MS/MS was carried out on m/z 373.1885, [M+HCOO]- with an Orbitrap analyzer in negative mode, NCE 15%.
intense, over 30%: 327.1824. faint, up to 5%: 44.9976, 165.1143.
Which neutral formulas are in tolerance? C9H26FN8O2P (+0.8 ppm), C18H24N4O2 (+1.1 ppm), C14H29FO7 (+1.7 ppm); 14 CHNOPSFCl formulas within 5 ppm. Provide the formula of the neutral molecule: C18H24N4O2. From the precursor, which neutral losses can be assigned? CH2O2 (formic acid from the adduct) to 327.1824. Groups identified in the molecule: amide; methoxy; benzene ring; piperidine. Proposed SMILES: Cc1nc(C2CCN(C(=O)CCc3cccc(OC)c3)CC2)n[nH]1. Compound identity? 3-(3-METHOXYPHENYL)-1-[4-(5-METHYL-4H-1,2,4-TRIAZOL-3-YL)PIPERIDIN-1-YL]PROPAN-1-ONE.
